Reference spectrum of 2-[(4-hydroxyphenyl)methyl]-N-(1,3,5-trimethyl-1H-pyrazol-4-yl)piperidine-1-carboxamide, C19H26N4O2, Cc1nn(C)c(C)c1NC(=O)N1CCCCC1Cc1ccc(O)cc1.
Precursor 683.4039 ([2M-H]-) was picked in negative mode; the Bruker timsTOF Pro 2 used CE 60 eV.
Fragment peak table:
190.124, int 100 [C12H16NO-]; 216.103, int 35 [C13H14NO2-]; 341.200, int 8 [C19H25N4O2-]
CCS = 261.4
